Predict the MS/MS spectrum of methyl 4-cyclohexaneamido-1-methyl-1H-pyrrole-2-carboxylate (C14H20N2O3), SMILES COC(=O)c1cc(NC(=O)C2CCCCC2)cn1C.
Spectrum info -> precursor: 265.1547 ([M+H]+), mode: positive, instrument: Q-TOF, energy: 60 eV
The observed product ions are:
strong (>30%): 95.061 [C5H7N2+] 96.044 [C5H6NO+] 96.068 [C5H8N2+] 123.056 [C6H7N2O+]
medium (5-30%): 68.049 [C4H6N+] 78.034 [C5H4N+] 81.045 83.086 [C6H11+] 108.032 [C5H4N2O+] 133.041 [C7H5N2O+]
weak (<5%): 80.049 [C5H6N+] 81.070 [C6H9+]
Collision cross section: 166.4
